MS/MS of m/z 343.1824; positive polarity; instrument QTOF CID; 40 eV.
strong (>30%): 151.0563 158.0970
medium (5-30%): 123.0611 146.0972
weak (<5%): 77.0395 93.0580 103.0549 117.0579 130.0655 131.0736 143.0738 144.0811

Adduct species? [M+H]+
Based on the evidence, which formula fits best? C20H23FN2O2
What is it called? 1-(4-fluoro-3,5-dimethylbenzoyl)-4-[(pyridin-2-yl)methyl]piperidin-4-ol
Structure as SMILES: Cc1cc(C(=O)N2CCC(O)(Cc3ccccn3)CC2)cc(C)c1F
